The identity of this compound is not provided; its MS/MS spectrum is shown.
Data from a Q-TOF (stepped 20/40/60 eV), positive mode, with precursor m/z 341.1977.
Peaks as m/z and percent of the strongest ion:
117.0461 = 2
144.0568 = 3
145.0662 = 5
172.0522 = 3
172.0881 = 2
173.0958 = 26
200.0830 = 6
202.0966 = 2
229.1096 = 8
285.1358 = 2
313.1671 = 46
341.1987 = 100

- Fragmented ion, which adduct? [M+H]+
- Neutral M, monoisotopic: 340.1899
- Parent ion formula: C19H25N4O2+
- Major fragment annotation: 313.1671 C17H21N4O2+, 229.1096 C12H13N4O+, 200.0830 C11H10N3O+
- m/z 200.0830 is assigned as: C11H10N3O+
- Which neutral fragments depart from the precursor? C2H4 (ethylene) to 313.1671
- Empirical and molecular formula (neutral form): C19H24N4O2
- Total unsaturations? 10
- Which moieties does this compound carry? amide; benzene ring; pyrimidine
- What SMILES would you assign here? CCNc1ncnc2cc(C(=O)N3CCOCC4(CCC4)C3)ccc12
